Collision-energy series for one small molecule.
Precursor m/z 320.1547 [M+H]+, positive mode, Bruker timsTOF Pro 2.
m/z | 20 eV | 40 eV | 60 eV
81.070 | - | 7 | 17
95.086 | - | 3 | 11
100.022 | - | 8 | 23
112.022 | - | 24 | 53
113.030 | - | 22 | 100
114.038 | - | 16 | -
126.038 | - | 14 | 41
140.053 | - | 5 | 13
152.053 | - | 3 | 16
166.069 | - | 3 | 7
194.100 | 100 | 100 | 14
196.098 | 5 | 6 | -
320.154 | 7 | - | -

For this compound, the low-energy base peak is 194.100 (C11H16NS+) and the high-energy base peak is 113.030 (C5H7NS+).
Peak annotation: 194.100 C11H16NS+, 152.053 C8H10NS+, 140.053 C7H10NS+, 126.038 C6H8NS+, 113.030 C5H7NS+, 112.022 C5H6NS+, 100.022 C4H6NS+, 95.086 C7H11+. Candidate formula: C15H21N5OS. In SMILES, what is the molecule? Cc1csc(C2(NC(=O)Cn3cncn3)CCCCCC2)n1.
